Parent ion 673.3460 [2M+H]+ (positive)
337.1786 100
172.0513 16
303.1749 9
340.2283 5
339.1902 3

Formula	C18H20N6O
Precursor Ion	C36H41N12O2+
Fragments	337.1786 C18H21N6O+; 172.0513 C9H6N3O+
Smiles	Cn1nccc1C1CCCN(C(=O)c2cccc(-c3ncn[nH]3)c2)C1
Instrument	Bruker timsTOF Pro 2
Collision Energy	40 eV
Ccs	246.8
